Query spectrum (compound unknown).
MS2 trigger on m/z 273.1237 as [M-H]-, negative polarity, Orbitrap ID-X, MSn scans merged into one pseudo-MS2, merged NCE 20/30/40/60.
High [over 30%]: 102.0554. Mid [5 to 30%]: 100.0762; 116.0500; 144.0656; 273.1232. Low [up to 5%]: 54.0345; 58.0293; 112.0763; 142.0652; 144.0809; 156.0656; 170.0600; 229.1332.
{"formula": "C15H18N2O3", "smiles": "CCC(NC(=O)CCc1c[nH]c2ccccc12)C(=O)O", "name": "2-{[3-(1H-indol-3-yl)propanoyl]amino}butanoic acid"}
